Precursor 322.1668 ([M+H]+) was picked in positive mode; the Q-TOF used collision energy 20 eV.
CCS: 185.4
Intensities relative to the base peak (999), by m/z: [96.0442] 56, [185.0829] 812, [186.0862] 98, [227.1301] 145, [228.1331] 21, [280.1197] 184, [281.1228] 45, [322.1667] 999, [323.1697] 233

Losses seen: C3H6 (propene) to 280.1197. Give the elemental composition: C18H19N5O. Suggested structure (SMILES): Cc1cc(C(=O)N(c2cccnc2)C(C)C)ccc1-n1cncn1.
